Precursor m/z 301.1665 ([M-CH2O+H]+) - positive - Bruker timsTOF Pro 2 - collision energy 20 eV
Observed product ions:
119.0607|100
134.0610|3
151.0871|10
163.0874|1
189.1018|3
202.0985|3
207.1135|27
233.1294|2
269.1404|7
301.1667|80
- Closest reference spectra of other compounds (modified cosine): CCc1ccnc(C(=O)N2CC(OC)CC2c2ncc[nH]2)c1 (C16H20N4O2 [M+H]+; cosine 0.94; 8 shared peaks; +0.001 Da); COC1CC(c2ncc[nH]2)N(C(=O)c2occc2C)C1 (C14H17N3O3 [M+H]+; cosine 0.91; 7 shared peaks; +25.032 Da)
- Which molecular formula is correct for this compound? C17H22N4O3
- Formula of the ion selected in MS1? C16H21N4O2+
- Which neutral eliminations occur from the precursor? CH4O (methanol) to 269.1404
- Give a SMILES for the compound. COc1ccc(C(=O)N2CC(OC)CC2c2nc(C)c(C)[nH]2)cn1
